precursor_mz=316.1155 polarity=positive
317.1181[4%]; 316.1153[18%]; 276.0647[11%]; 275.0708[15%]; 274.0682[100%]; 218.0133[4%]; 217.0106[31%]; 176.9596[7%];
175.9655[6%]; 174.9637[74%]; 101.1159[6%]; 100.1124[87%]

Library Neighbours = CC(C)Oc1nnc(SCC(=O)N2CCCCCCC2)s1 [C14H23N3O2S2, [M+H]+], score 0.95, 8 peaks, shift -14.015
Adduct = [M+H]+
Formula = C13H21N3O2S2
Fragments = 274.0682 C10H16N3O2S2+, 174.9637 C4H3N2O2S2+, 100.1124 C6H14N+
Neutral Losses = C3H6 (propene) to 274.0682
Groups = amide; thioether
Smiles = CC(C)Oc1nnc(SCC(=O)N2CCCCCC2)s1
Instrument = Bruker timsTOF Pro 2
Collision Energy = 20 eV
Ccs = 175.5
